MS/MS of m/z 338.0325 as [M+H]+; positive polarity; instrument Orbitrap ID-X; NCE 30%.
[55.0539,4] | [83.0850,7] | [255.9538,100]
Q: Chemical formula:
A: C14H16BrN3S
Q: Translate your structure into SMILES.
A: c1cccc(Br)c1-c1n[nH]c(=S)n1C1CCCCC1
